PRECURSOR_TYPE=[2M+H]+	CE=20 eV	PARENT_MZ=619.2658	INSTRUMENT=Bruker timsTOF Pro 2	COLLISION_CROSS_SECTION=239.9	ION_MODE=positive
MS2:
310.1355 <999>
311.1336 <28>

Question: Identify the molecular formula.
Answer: C15H17F2N3O2
